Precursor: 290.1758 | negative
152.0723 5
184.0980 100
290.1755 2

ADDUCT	[M-H]-
NEUTRAL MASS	291.1834
FORMULA	C17H25NO3
FRAGMENTS	184.0980 C9H14NO3-; 152.0723 C8H10NO2-
SMILES	COC1(CNC(=O)C(C)(O)C(C)c2ccccc2)CCC1
INSTRUMENT	Bruker timsTOF Pro 2
COLLISION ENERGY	20 eV
CCS	172.6
